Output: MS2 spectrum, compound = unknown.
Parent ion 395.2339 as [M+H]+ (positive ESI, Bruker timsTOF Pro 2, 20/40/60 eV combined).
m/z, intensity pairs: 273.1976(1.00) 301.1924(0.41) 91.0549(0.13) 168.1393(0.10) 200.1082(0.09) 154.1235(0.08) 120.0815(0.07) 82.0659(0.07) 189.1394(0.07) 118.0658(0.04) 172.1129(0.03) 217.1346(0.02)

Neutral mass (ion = [M+H]+): 395.2339 - 1.0073 = 394.2266 Da.
Exam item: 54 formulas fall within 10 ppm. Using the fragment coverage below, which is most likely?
C21H31FN2O4 -0.4 ppm, 100%
C24H30N2O3 +2.5 ppm, 100%
C19H31ClN6O +4.7 ppm, 100%
C18H31N6O2P +5.1 ppm, 100%
C21H34N2O3S -6.1 ppm, 100%
Candidate C24H30N2O3 preferred (+2.5 ppm, RDBE 11); candidates such as C21H31FN2O4 achieve the same coverage only with more heteroatom kinds.
Sub-formulas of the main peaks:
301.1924 C18H25N2O2+, loss of C6H6O
273.1976 C17H25N2O+, loss of C7H6O2
200.1082 C13H14NO+, loss of C11H17NO2
168.1393 C10H18NO+, loss of C14H13NO2
91.0549 C7H7+, loss of C17H24N2O3; benzyl/tropylium
Annotated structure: N-[1-(2-phenoxy-2-phenylacetyl)piperidin-4-yl]pentanamide (C24H30N2O3), CCCCC(=O)NC1CCN(C(=O)C(Oc2ccccc2)c2ccccc2)CC1
Note: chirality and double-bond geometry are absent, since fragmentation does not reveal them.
